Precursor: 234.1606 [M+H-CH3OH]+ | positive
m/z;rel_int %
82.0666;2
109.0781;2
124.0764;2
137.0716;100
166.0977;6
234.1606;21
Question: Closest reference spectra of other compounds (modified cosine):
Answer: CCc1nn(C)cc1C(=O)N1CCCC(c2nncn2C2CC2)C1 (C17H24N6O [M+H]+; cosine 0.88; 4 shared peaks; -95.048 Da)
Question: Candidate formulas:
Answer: C14H23N3O2 (+1.9 ppm), C12H28NO3P (-4.3 ppm), C13H28ClNO2 (-5.0 ppm), C9H24ClN7 (+5.2 ppm); 7 CHNOPSFCl formulas within 10 ppm
Question: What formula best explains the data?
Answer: C14H23N3O2
Question: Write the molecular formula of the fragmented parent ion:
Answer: C13H20N3O+
Question: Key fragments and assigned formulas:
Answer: 166.0977 C8H12N3O+, 137.0716 C7H9N2O+
Question: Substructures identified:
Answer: amide; methoxy; piperidine; pyrazole
Question: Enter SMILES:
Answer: CCc1nn(C)cc1C(=O)N1CCC(C)(OC)CC1
Question: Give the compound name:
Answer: 1-(3-ethyl-1-methyl-1H-pyrazole-4-carbonyl)-4-methoxy-4-methylpiperidine
Question: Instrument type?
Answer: Bruker timsTOF Pro 2
Question: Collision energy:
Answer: 20 eV
